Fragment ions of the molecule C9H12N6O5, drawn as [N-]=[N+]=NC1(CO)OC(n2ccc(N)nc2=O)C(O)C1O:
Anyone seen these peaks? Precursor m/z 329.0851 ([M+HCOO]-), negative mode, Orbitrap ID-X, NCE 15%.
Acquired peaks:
283.0791[0.26] <C9H11N6O5->;
240.0622[0.52] <C9H10N3O5->;
197.0565[0.08] <C8H9N2O4->;
178.0622[0.07] <C8H8N3O2->;
152.0466[0.69] <C6H6N3O2->;
129.0195[0.10] <C5H5O4->;
110.0361[1.00] <C4H4N3O->;
87.0087[0.19] <C3H3O3->
